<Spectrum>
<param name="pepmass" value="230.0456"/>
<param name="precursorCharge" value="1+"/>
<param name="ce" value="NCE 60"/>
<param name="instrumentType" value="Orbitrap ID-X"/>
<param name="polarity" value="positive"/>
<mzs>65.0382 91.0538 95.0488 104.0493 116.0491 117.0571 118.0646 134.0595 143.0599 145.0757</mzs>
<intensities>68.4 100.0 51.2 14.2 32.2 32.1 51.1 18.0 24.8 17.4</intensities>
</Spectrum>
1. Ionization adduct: [M+Na]+
2. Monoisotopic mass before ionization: 207.0565
3. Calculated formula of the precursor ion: C7H13NNaO4S+
4. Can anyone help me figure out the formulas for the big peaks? 95.0488 C6H7O+, 65.0382 C5H5+
5. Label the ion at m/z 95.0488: C6H7O+
6. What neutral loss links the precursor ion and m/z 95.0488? CH6NNaO3S
7. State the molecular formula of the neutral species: C7H13NO4S
8. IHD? 2
9. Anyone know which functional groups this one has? carboxylic acid, sulfonamide, piperidine
10. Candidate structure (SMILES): CS(=O)(=O)N1CCCCC1C(=O)O
